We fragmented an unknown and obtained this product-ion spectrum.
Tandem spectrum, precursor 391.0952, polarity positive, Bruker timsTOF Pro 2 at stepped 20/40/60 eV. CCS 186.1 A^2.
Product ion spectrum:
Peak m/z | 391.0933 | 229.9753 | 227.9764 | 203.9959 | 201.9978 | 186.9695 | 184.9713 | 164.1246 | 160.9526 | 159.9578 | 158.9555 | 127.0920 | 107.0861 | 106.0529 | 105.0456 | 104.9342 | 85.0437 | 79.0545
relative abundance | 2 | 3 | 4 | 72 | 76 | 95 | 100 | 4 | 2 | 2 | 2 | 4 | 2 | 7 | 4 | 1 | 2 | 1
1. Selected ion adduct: [M+H]+
2. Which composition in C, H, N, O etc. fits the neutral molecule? C15H21BrF2N4O
3. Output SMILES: CC(NC(=O)NC(C)C1CCC(F)(F)CC1)c1ncc(Br)cn1
